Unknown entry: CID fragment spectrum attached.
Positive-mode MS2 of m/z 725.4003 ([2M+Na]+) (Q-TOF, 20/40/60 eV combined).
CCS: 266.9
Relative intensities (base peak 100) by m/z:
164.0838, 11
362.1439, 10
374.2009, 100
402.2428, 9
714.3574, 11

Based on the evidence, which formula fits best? C20H25N5O. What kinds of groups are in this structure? amide, pyridine, pyrrolidine. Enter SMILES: Cc1cnccc1CC(=O)N1CC(c2nc(C3CC3)n[nH]2)C(C2CC2)C1.
